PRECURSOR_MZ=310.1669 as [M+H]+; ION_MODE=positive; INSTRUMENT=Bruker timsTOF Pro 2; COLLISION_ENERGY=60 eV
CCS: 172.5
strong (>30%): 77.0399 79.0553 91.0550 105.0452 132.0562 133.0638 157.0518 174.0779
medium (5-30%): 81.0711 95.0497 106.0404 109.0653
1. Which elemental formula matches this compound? C17H19N5O
2. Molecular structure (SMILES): c1cnc(-c2ccnc(NC3C4CCOC4C34CCC4)n2)cn1
